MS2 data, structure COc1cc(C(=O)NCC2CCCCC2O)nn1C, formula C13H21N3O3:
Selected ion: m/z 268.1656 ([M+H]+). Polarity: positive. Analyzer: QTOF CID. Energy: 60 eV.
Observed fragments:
>30%	124.027 139.051
5-30%	96.033
<5%	81.046 95.086
Collision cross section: 163.6
